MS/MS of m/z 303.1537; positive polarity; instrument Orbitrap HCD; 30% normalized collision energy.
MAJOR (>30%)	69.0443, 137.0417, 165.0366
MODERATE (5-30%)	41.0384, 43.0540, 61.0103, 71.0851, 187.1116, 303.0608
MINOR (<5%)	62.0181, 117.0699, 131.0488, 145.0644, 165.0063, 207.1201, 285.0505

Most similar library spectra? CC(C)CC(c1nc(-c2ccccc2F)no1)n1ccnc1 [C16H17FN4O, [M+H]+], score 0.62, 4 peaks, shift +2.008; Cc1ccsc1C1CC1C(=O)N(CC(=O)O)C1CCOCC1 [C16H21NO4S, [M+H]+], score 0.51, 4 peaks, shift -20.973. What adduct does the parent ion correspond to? [M+H]+. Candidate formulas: C16H27ClOS (-2.3 ppm), C11H21F3N2O4 (+3.6 ppm), C17H22N2OS (+3.8 ppm), C13H22N2O6 (-4.5 ppm); 17 CHNOPSFCl formulas within 5 ppm. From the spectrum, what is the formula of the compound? C17H22N2OS. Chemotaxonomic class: Phenol ethers. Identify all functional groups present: thioether, benzene ring, imidazole. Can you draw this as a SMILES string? CCCCCOc1ccccc1C(=CSC)n1ccnc1. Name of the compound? Neticonazole.
